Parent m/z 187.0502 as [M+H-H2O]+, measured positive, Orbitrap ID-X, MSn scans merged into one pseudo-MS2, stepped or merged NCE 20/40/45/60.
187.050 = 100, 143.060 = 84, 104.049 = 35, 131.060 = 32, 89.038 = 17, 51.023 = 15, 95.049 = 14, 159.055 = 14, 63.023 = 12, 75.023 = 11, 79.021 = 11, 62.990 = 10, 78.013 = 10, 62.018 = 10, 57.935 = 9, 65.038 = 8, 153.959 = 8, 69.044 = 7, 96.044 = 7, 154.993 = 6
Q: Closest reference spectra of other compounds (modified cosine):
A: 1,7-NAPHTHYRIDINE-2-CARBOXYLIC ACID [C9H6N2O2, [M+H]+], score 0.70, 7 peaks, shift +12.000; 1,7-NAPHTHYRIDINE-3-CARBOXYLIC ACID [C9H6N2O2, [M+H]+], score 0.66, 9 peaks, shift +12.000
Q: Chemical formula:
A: C10H8N2O3
Q: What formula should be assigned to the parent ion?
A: C10H7N2O2+
Q: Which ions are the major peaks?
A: 159.055 C9H7N2O+; 143.060 C9H7N2+; 131.060 C8H7N2+; 95.049 C6H7O+; 75.023 C6H3+; 69.044 C3H5N2+; 65.038 C5H5+; 63.023 C5H3+
Q: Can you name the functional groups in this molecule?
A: carboxylic acid; phenol; benzene ring; imidazole
Q: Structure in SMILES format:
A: OC(=O)c1cc(-n2ccnc2)ccc1O
